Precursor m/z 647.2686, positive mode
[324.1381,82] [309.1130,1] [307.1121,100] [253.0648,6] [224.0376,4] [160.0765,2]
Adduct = [2M+H]+
Formula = C15H21N3O3S
Fragments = 224.0376 C10H10NO3S+
Groups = amide; primary amine; sulfonamide; benzene ring; piperidine
Smiles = CC(=O)N1CCc2ccc(S(=O)(=O)N3CCCC(N)C3)cc21
Instrument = Bruker timsTOF Pro 2
Collision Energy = 40 eV
Ccs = 242.3
